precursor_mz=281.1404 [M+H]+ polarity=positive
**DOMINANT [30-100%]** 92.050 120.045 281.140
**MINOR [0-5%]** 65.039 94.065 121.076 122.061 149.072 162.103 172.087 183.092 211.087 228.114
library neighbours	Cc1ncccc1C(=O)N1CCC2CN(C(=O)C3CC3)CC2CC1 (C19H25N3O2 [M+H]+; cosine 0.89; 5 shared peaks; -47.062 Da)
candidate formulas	C13H25FOS2 (+0.1 ppm), C16H16N4O (+2.5 ppm), C12H21FO6 (+3.2 ppm), C9H13FN10 (+8.0 ppm), C13H22F2O2S (+8.1 ppm); 20 CHNOPSFCl formulas within 10 ppm
formula	C16H16N4O
fragments	228.114 C13H14N3O+; 122.061 C7H8NO+; 120.045 C7H6NO+; 94.065 C6H8N+; 92.050 C6H6N+
rdbe	11
smiles	Cc1ncccc1C(=O)N(CCC#N)Cc1cccnc1
instrument	Bruker timsTOF Pro 2
collision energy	20/40/60 eV combined
ccs	166.6
